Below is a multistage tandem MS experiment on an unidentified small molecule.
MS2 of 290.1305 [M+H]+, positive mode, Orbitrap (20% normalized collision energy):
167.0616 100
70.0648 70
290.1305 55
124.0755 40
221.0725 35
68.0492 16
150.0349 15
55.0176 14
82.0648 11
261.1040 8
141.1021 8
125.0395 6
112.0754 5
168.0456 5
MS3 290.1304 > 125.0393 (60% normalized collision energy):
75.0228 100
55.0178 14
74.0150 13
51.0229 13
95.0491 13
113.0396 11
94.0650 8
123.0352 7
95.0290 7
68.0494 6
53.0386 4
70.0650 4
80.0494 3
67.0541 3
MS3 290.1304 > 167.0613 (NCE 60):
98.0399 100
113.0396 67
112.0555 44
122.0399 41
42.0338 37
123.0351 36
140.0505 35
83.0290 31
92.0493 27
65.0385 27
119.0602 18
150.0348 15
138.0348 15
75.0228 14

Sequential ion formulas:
C15H17FN3O2+ -(C8H11N3O)-> C7H6FO+
C15H17FN3O2+ -(C7H9NO)-> C8H8FN2O+
Formula: C15H16FN3O2
Smiles: Fc1ccc(OCc2noc(C3CC34CCNC4)n2)cc1
